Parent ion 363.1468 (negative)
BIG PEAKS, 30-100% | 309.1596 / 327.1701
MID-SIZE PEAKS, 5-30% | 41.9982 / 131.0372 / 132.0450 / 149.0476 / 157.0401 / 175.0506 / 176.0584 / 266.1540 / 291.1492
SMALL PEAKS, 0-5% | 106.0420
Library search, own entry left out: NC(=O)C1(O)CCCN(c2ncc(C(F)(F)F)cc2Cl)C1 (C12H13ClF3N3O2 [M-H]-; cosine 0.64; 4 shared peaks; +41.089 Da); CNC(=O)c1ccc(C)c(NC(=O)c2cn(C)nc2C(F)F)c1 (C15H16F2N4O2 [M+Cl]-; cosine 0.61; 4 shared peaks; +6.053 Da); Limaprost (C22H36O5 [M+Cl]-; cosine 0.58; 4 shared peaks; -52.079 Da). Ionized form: [M+Cl]-. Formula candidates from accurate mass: C14H24F4N2O2 (0.0 ppm), C9H22F2N8O3 (-2.7 ppm), C13H29ClN2O5 (+2.7 ppm), C12H29N2O6P (+3.3 ppm), C19H24N2O3 (-3.9 ppm); 19 CHNOPSFCl formulas within 5 ppm. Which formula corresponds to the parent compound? C19H24N2O3. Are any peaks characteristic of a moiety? 41.9982 = cyanate. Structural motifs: amide; phenol; alcohol; secondary amine; benzene ring. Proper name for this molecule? labetalol. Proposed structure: O=C(N)c1cc(C(O)CNC(C)CCc2ccccc2)ccc1O. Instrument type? Orbitrap ID-X, MSn scans merged into one pseudo-MS2. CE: stepped or merged NCE 15/20/40/60.
